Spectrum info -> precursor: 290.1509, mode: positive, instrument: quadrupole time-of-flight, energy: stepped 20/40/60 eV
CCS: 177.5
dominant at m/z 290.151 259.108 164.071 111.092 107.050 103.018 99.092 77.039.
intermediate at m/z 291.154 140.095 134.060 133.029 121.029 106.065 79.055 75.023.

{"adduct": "[M+H]+", "formula": "C15H19N3O3", "smiles": "CCCCc1noc(COc2ccc(C(=O)NC)cc2)n1"}
